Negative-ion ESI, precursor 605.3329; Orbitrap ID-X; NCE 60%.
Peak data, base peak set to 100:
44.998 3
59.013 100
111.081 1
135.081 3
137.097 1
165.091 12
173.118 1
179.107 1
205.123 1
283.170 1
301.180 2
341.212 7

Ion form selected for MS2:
[M+HCOO]-
Monoisotopic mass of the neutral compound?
560.3349
Key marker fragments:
59.013 = acetate or sugar cross-ring ion
Which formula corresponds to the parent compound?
C32H48O8
In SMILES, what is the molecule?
CC(=O)OC(C)(C)CCC(=O)C(C)(O)C1C(O)CC2(C)C3CC=C4C(CC(O)C(=O)C4(C)C)C3(C)C(=O)CC12C
Best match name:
Dihydrocucurbitacin b
Best-documented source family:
Cucurbitaceae
